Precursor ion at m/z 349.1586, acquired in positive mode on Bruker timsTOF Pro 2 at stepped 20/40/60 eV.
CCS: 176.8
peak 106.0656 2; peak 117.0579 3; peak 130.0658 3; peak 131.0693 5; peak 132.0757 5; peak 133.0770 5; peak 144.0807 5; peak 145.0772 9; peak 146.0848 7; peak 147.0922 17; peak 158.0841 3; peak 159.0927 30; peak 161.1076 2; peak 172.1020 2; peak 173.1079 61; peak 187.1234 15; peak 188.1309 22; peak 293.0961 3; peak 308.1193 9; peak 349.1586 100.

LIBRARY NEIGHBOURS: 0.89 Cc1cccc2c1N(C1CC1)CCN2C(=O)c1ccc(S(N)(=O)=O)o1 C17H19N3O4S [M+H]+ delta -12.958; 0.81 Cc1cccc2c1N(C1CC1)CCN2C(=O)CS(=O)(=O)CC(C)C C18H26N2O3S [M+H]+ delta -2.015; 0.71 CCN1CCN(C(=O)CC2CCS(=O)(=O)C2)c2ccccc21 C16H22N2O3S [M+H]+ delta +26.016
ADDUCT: [M+H]+
FORMULA: C18H24N2O3S
FRAGMENTS: 308.1193 C15H20N2O3S+; 188.1309 C12H16N2+; 187.1234 C12H15N2+; 173.1079 C11H13N2+; 147.0922 C9H11N2+; 146.0848 C9H10N2+; 144.0807 C10H10N+; 133.0770 C8H9N2+
SMILES: Cc1cccc2c1N(C1CC1)CCN2C(=O)C1CCCCS1(=O)=O
